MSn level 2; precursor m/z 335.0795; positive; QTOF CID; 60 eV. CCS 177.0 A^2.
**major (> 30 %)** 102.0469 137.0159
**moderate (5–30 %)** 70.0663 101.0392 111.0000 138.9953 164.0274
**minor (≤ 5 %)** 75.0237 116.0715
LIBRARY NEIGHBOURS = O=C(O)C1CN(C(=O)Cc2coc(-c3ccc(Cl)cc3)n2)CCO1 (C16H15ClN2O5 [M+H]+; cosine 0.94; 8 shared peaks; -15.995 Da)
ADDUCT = [M+H]+
FORMULA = C16H15ClN2O4
PRECURSOR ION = C16H16ClN2O4+
FRAGMENTS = 164.0274 C9H7ClN+; 116.0715 C5H10NO2+; 111.0000 C6H4Cl+; 75.0237 C6H3+; 70.0663 C4H8N+
RDBE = 10
GROUPS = carboxylic acid; amide; benzene ring; pyrrolidine; aryl chloride
SMILES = O=C(O)C1CCCN1C(=O)Cc1coc(-c2ccc(Cl)cc2)n1
NAME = (2R)-1-{2-[2-(4-chlorophenyl)-1,3-oxazol-4-yl]acetyl}pyrrolidine-2-carboxylic acid
